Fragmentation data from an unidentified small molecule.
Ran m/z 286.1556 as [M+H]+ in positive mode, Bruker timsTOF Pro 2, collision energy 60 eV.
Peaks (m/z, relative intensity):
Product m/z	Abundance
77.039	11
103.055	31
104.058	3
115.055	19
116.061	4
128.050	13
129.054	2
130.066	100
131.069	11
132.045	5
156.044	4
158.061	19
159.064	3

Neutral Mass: 285.1477
Formula: C16H19N3O2
Rdbe: 9
Smiles: CNC(=O)C1CCCN1Cc1cc2ccccc2[nH]c1=O
Name: N-methyl-1-[(2-oxo-1,2-dihydroquinolin-3-yl)methyl]pyrrolidine-2-carboxamide
